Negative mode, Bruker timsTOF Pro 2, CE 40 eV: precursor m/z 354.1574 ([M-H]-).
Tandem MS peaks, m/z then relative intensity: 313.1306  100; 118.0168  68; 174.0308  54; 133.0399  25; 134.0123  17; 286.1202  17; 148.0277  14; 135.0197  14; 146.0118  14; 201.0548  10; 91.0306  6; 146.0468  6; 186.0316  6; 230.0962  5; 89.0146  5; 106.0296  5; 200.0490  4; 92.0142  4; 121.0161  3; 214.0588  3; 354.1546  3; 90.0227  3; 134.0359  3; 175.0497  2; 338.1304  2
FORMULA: C18H21N5O3
SMILES: N(CC1CCCOC1c1ccnn1C)C(=O)c1cnc2onc(C)c2c1
